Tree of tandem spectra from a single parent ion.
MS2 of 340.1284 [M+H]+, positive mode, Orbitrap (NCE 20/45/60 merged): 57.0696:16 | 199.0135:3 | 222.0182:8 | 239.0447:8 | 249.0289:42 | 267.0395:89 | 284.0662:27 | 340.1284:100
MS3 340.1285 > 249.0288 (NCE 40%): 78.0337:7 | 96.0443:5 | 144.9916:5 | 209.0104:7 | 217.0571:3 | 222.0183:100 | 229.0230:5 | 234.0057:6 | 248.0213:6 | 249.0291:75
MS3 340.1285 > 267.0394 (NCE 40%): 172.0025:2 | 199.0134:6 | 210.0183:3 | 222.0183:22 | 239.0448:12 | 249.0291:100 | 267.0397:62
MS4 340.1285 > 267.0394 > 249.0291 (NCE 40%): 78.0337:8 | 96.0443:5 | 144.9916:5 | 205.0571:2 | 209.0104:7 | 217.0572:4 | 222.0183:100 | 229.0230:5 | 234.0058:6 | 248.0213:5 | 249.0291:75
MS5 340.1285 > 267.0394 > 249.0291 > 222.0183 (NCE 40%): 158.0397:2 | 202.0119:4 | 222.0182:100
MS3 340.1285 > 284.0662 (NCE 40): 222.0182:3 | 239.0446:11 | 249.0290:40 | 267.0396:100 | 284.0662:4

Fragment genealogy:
C16H20F2N3OS+ -(C4H13NO)-> C12H7F2N2S+
C16H20F2N3OS+ -(C4H11N)-> C12H9F2N2OS+ -(H2O)-> C12H7F2N2S+ -(CHN)-> C11H6F2NS+
C16H20F2N3OS+ -(C4H8)-> C12H12F2N3OS+
- What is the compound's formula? C16H19F2N3OS
- Structure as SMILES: CC(C)(C)NC(=O)C1CCN(c2nc3c(F)cc(F)cc3s2)C1
